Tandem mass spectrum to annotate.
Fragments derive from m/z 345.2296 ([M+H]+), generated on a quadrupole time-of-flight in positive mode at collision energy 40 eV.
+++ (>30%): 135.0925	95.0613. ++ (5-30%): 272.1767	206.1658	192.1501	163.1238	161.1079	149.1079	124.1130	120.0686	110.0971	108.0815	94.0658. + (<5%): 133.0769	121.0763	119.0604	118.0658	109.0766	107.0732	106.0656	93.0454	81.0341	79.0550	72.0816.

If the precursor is [M+H]+, then M = 345.2296 - 1.0073 = 344.2223 Da.
Filtering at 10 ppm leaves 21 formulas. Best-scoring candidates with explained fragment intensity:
C12H28N10S +1.2 ppm, 94%
C19H28N4O2 +3.2 ppm, 100%
C14H26F2N8 -7.3 ppm, 94%
C12H25FN10O +7.7 ppm, 100%
Equal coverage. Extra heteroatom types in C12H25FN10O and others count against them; C19H28N4O2 stands (+3.2 ppm, RDBE 8).
Proposed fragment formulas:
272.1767 C16H22N3O+, loss of C3H7NO
206.1658 C12H20N3+, loss of C7H9NO2
192.1501 C11H18N3+, loss of C8H11NO2
135.0925 C8H11N2+, loss of C11H18N2O2
95.0613 C5H7N2+, loss of C14H22N2O2
Here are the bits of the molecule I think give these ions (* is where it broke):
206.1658 *CC1CCCN(CC)C1c1cnn(C)c1
192.1501 *C1CCCN(CC)C1c1cnn(C)c1
95.0613 *C(*)c1cnn(C)c1
The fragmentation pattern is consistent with CCN1CCCC(CN(C)C(=O)Cc2ccoc2)C1c1cnn(C)c1, formula C19H28N4O2.
This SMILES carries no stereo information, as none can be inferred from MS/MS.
